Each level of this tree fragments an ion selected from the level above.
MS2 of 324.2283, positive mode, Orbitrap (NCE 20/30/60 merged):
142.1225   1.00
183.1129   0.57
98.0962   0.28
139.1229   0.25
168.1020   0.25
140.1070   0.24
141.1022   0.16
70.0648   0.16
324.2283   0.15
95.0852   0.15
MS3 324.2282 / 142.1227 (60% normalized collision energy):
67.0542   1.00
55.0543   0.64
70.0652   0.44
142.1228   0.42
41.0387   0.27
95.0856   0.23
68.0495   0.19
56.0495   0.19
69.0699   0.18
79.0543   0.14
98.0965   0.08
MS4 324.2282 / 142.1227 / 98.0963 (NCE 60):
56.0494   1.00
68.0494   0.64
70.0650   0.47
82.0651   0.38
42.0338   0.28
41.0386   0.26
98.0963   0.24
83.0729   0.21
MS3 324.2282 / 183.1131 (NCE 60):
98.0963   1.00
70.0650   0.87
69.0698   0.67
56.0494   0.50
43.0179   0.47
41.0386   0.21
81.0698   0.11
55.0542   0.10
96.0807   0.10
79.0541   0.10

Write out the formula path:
C17H30N3O3+, minus C9H14N2O2 gives C8H16NO+, minus C2H4O gives C6H12N+
C17H30N3O3+, minus C8H15NO gives C9H15N2O2+
ADDUCT	[M+H]+
FORMULA	C17H29N3O3
SMILES	C1(NC(=O)N2CCC(C3CCOC3)C2)CCN(C(C)=O)CC1C
